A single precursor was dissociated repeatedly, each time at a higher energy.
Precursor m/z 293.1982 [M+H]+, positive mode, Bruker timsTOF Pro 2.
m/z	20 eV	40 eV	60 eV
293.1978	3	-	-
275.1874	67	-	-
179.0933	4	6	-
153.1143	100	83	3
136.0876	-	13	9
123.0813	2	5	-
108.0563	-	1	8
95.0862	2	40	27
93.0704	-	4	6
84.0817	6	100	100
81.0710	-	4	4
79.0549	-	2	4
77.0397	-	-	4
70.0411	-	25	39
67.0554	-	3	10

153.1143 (C7H13N4+) is most intense at low collision energy but is overtaken by 84.0817 (C5H10N+) at high collision energy.
1. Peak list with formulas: 275.1874 C15H23N4O+; 153.1143 C7H13N4+; 136.0876 C7H10N3+; 95.0862 C7H11+; 84.0817 C5H10N+; 70.0411 C2H4N3+; 67.0554 C5H7+
2. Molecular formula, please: C15H24N4O2
3. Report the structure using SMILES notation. O=C(CC1(O)CCCCC1)N1CCCCC1c1nc[nH]n1
